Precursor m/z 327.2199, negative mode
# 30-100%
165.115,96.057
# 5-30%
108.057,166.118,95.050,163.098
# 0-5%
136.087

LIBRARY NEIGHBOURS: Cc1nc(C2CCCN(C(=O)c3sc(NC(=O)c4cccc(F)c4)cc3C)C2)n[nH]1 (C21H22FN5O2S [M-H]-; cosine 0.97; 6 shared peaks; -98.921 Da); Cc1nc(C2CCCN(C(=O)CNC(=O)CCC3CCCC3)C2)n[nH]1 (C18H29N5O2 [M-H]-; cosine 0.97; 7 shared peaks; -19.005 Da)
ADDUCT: [M-H]-
NEUTRAL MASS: 328.2263
CANDIDATE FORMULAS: C16H29FN4O2 (-0.8 ppm), C19H28N4O (+2.6 ppm), C14H28F4N4 (+6.6 ppm), C16H32N4OS (-7.6 ppm); 13 CHNOPSFCl formulas within 10 ppm
FORMULA: C19H28N4O
SMILES: C1C(c2n[nH]c(C)n2)CCCN1C(=O)C1C2CC3CC(C2)CC1C3
INSTRUMENT: Bruker timsTOF Pro 2
COLLISION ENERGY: 60 eV
CCS: 184.7
